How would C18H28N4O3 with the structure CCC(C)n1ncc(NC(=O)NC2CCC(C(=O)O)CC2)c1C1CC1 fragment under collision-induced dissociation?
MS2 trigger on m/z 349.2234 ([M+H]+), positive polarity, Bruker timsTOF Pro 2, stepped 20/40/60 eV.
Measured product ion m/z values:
349.224 <100> [C18H29N4O3+] | 293.161 <29> [C14H21N4O3+] | 206.129 <19> [C11H16N3O+] | 167.093 <12> [C7H11N4O+] | 150.067 <60> [C7H8N3O+] | 126.092 <13> [C7H12NO+] | 124.087 <13> [C6H10N3+] | 122.035 <26>
Ion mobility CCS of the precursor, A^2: 197.2
